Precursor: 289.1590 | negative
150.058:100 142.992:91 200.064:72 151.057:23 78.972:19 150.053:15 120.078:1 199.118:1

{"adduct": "[M-H]-", "neutral_mass": "290.1664", "candidate_formulas": "C13H26N2O3S (-0.5 ppm), C15H27ClO3 (+4.8 ppm), C14H27O4P (+5.4 ppm), C18H23FO2 (-6.7 ppm); 14 CHNOPSFCl formulas within 10 ppm", "formula": "C13H26N2O3S", "fragments": "200.064 C8H12N2O2S-, 150.058 C5H12NO2S-, 142.992 C4H3N2O2S-, 78.972 HNO2S-", "name": "N-(1-tert-butyl-5-oxopyrrolidin-3-yl)-2,2-dimethylpropane-1-sulfonamide", "smiles": "CC(C)(C)CS(=O)(=O)NC1CC(=O)N(C(C)(C)C)C1", "instrument": "Bruker timsTOF Pro 2", "collision_energy": "40 eV", "ccs": "191.2"}
